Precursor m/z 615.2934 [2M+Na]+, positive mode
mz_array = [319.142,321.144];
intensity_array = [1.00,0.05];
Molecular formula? C18H20N2O2. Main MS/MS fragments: 319.142 C18H20N2NaO2+. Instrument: Bruker timsTOF Pro 2. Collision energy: stepped 20/40/60 eV. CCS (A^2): 243.7.
